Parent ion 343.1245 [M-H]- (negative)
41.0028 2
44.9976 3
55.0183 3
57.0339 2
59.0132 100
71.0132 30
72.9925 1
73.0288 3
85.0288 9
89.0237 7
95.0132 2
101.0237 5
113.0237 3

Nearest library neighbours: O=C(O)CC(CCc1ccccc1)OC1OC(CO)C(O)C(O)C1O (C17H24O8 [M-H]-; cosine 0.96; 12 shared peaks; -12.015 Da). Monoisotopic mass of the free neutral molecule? 344.1319. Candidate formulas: C12H24O11 (-0.2 ppm), C15H27Cl2FO3 (-1.0 ppm), C24H21Cl (-4.1 ppm), C13H20N4O7 (-4.1 ppm); 35 CHNOPSFCl formulas within 5 ppm. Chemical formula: C12H24O11. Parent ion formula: C12H23O11-. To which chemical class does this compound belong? Fatty Acyls / Fatty acyl glycosides. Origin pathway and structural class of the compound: Carbohydrates; Saccharides; Disaccharides. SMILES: OCC(O)C(O)C(OC1OC(CO)C(O)C(O)C1O)C(O)CO. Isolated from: Helianthus annuus. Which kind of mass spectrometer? Orbitrap ID-X. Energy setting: 60% (normalized).
